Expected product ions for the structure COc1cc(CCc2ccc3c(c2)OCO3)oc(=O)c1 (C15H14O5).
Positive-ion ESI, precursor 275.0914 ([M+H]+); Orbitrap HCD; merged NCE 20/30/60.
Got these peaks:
77.038 [4] 79.054 [10] 95.049 [7] 105.033 [6] 135.044 [100]
275.092 [20]
